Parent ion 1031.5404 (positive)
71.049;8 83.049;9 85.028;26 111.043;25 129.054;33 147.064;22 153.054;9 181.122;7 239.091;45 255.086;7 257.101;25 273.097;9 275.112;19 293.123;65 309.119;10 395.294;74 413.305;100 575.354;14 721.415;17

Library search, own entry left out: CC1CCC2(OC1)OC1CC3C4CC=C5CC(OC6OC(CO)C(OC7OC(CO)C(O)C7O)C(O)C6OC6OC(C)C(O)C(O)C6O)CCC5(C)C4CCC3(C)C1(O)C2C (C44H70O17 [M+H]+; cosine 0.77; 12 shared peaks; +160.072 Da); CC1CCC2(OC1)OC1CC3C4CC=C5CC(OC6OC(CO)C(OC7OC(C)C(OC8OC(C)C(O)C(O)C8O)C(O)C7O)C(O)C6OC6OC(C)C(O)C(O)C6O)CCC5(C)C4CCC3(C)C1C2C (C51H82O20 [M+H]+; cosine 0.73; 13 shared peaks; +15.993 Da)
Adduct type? [M+H-H2O]+
Proposed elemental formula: C51H84O22
Precursor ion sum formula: C51H83O21+
Exercise: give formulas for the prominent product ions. 309.119 C12H21O9+; 293.123 C12H21O8+; 147.064 C6H11O4+; 129.054 C6H9O3+; 111.043 C6H7O2+; 85.028 C4H5O2+; 83.049 C5H7O+; 71.049 C4H7O+
So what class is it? Lipids and lipid-like molecules > Steroids and steroid derivatives
Anyone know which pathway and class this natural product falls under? Terpenoids; Steroids; Furostane steroids
Groups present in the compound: alcohol; methoxy; glycoside; steroid-type tetracycle
Give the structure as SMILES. COC1(CCC(C)COC2OC(CO)C(O)C(O)C2O)OC2CC3C4CC=C5CC(OC6OC(CO)C(OC7OC(CO)C(O)C7O)C(OC7OC(C)C(O)C(O)C7O)C6O)CCC5(C)C4CCC3(C)C2C1C
It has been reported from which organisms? Paris polyphylla
Instrument: Orbitrap ID-X
Collision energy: NCE 20
